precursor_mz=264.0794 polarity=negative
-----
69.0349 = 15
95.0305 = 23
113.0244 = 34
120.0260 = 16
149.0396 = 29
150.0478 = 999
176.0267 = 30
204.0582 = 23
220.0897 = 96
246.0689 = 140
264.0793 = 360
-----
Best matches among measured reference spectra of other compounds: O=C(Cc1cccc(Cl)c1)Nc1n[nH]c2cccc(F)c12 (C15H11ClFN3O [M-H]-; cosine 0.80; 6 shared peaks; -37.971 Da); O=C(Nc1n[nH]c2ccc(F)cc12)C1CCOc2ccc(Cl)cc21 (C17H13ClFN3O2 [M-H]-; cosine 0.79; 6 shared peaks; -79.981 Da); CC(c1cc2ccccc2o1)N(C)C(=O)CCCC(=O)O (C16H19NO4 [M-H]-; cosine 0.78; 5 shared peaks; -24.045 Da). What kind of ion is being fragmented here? [M-H]-. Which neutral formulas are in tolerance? C12H12FN3O3 (+1.5 ppm), C7H16ClN7S (-3.6 ppm), C7H12F5N3O2 (+6.4 ppm), C12H15ClF3N (+8.2 ppm); 24 CHNOPSFCl formulas within 10 ppm. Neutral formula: C12H12FN3O3. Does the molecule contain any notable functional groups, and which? carboxylic acid; amide; benzene ring; pyrazole; aryl fluoride. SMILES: c1c(F)ccc2c(NC(=O)CCCC(=O)O)n[nH]c12. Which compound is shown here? 4-[(6-fluoro-1H-indazol-3-yl)carbamoyl]butanoic acid. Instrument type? Bruker timsTOF Pro 2. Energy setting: 20/40/60 eV combined. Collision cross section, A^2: 155.0.
